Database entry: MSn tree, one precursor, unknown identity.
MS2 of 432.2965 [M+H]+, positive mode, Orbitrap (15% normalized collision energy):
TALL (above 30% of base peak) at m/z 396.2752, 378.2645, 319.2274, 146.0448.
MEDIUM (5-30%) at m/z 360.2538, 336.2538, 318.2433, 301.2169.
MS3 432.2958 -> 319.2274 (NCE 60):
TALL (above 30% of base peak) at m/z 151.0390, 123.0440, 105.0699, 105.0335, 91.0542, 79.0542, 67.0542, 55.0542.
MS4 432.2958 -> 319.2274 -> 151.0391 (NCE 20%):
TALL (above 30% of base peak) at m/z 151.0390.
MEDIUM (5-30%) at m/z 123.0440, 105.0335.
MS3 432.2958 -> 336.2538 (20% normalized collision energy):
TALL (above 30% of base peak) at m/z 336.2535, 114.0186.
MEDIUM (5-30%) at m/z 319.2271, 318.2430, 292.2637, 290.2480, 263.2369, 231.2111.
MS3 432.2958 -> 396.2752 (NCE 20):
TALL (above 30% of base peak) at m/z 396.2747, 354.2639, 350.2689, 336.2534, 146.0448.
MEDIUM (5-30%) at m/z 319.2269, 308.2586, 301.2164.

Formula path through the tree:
C22H42NO7+ -(C2H11NO4)-> C20H31O3+ -(C12H24)-> C8H7O3+
C22H42NO7+ -(C2H8O4)-> C20H34NO3+
C22H42NO7+ -(H4O2)-> C22H38NO5+
Q: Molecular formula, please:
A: C22H41NO7
Q: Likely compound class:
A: Lipids and lipid-like molecules > Fatty Acyls > Fatty acids and conjugates
Q: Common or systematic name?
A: Fumifungin
Q: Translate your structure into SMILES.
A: CCCCCCC(O)CCCCCCC=CC(O)C(OC(C)=O)C(O)C(N)C(=O)O
Q: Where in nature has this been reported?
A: Aspergillus fumigatus
